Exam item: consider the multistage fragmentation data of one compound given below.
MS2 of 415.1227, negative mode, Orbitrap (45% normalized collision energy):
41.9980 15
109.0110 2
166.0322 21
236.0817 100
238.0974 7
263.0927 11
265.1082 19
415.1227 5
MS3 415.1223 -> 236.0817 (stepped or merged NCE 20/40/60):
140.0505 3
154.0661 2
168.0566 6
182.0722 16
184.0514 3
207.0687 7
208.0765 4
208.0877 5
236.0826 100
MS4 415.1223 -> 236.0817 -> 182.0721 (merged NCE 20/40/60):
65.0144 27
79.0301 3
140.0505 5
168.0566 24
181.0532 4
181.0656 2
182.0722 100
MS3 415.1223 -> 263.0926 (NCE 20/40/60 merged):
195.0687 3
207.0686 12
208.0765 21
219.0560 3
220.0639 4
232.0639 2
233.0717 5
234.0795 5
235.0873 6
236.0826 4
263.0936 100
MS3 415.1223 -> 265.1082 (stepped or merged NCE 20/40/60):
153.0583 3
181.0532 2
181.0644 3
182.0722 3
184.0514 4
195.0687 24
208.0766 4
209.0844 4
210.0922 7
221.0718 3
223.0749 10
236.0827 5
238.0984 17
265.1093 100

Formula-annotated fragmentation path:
C23H19N4O2S- -(C9H9NOS)-> C14H10N3O- -(C3H2O)-> C11H8N3-
C23H19N4O2S- -(C8H8OS)-> C15H11N4O-
C23H19N4O2S- -(C8H6OS)-> C15H13N4O-
In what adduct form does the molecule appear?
[M-H]-
Composition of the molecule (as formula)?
C23H20N4O2S
Any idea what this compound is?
2-phenyl-7-[2-(phenylsulfanyl)acetyl]-5,6,7,8-tetrahydropyrazolo[1,5-a]pyrido[4,3-d]pyrimidin-9(1H)-one
Structure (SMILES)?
O=C(CSc1ccccc1)N1CCc2nc3cc(-c4ccccc4)[nH]n3c(=O)c2C1
